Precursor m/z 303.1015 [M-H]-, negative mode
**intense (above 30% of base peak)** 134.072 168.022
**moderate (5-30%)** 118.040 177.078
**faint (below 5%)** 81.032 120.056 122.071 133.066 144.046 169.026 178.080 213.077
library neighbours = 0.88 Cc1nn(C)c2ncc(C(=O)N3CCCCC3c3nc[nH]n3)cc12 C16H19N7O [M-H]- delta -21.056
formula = C15H17ClN4O
precursor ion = C15H16ClN4O-
fragments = 177.078 C8H9N4O-; 168.022 C8H7ClNO-; 134.072 C7H8N3-; 122.071 C6H8N3-; 118.040 C6H4N3-
smiles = Cc1ccc(C(=O)N2CCCCC2c2nc[nH]n2)cc1Cl
name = 1-(3-chloro-4-methylbenzoyl)-2-(1H-1,2,4-triazol-3-yl)piperidine
instrument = Bruker timsTOF Pro 2
collision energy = 40 eV
ccs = 174.3
